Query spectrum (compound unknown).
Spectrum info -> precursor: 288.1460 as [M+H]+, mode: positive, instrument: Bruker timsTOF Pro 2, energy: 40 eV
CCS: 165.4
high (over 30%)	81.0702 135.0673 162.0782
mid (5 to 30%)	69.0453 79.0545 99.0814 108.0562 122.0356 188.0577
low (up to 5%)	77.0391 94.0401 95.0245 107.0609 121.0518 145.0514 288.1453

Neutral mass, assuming [M+H]+: 288.1460 - 1.0073 = 287.1387 Da.
Note: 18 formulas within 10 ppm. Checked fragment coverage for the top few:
C14H17N5O2 +1.7 ppm, 100%
C12H22N3O3P -4.0 ppm, 100%
C13H22ClN3O2 -4.6 ppm, 95%
C13H21NO6 +6.4 ppm, 94%
Candidate C14H17N5O2 preferred (+1.7 ppm, RDBE 9); candidates such as C12H22N3O3P achieve the same coverage only with more heteroatom kinds.
Assign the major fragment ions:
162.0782 C7H8N5+, loss of C7H10O2
122.0356 C5H4N3O+, loss of C9H14N2O
81.0702 C6H9+, loss of C8H9N5O2
79.0545 C6H7+, loss of C8H11N5O2
69.0453 C3H5N2+, loss of C11H13N3O2
Give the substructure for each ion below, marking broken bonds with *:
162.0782 *Nc1cncnc1-n1cccn1
122.0356 *C(=O)Nc1cncnc1*
69.0453 *n1cccn1
The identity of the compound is CCC1CCC(C(=O)Nc2cncnc2-n2cccn2)O1, formula C14H17N5O2.
